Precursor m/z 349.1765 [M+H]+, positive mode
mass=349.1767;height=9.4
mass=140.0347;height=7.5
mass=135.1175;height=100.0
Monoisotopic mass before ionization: 348.1685. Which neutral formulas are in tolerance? C18H24N2O5 (+2.0 ppm), C16H29O6P (-2.7 ppm), C19H25FN2OS (+5.9 ppm); 54 CHNOPSFCl formulas within 10 ppm. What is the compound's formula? C18H24N2O5. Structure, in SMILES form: COC(=O)c1ncoc1COCC(=O)NC12CC3CC(CC(C3)C1)C2. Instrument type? Bruker timsTOF Pro 2. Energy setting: 20 eV. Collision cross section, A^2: 186.3.
